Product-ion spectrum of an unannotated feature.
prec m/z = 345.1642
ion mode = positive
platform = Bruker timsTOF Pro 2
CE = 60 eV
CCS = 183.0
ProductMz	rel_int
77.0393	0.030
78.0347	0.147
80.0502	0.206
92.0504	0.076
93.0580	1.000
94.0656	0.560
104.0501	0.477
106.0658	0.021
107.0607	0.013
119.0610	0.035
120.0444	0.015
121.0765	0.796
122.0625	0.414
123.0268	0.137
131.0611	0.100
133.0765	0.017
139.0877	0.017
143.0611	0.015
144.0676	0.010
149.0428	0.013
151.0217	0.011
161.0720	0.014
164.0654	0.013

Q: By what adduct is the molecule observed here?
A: [M+H]+
Q: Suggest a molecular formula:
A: C19H24N2O2S
Q: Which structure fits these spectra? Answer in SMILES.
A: c1cccnc1C(CO)NC(=O)CSc1ccc(C(C)(C)C)cc1
